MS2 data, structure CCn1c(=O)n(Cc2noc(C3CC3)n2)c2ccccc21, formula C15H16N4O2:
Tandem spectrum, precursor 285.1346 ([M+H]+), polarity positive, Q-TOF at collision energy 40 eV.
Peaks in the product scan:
119.061=92 C7H7N2+
146.072=6
147.057=60 C8H7N2O+
147.093=14 C9H11N2+
163.087=5 C9H11N2O+
175.088=100 C10H11N2O+
190.099=9
217.109=5 C11H13N4O+
